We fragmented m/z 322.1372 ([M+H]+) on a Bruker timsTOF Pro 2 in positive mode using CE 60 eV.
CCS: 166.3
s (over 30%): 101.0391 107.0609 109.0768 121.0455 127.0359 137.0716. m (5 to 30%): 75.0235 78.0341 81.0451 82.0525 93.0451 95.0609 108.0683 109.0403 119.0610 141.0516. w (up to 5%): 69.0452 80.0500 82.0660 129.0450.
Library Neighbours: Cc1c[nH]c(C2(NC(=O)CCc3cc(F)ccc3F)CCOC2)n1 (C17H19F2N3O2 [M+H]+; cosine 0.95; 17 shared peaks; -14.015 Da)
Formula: C16H17F2N3O2
Precursor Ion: C16H18F2N3O2+
Name: 3-(2,5-difluorophenyl)-N-[3-(1H-imidazol-2-yl)oxolan-3-yl]propanamide
Smiles: O=C(CCc1cc(F)ccc1F)NC1(c2ncc[nH]2)CCOC1
